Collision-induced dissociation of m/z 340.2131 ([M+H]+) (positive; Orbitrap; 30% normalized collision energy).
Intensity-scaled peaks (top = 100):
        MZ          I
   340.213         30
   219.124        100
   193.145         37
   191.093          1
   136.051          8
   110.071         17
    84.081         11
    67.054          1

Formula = C19H25N5O
Smiles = Cc1cc(NC2CCN(C(=O)Nc3ccc(C)c(C)c3)CC2)ncn1
